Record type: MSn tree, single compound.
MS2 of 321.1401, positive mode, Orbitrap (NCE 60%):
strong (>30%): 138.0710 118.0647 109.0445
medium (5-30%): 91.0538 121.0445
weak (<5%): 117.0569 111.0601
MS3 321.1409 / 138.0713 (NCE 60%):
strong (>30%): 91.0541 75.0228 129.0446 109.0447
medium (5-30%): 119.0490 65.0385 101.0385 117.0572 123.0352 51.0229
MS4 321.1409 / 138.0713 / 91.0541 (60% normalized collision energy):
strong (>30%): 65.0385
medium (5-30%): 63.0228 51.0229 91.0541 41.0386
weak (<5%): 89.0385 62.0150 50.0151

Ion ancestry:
C17H19F2N2O2+, minus C9H10FNO2 gives C8H9FN+, minus CH2FN gives C7H7+
1. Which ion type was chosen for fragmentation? [M+H]+
2. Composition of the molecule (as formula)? C17H18F2N2O2
3. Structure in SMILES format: COC(CNC(=O)NCc1ccc(F)cc1)c1cccc(F)c1
